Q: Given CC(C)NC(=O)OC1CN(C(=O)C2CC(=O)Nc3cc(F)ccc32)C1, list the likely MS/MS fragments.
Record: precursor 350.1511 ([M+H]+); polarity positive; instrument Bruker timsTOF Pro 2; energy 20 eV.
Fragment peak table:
102.0549(12)
160.0969(5)
164.0507(57)
187.1093(6)
192.0470(7)
209.0720(16)
217.1427(3)
247.0897(5)
265.0990(100)
350.1519(54)
Collision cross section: 183.6
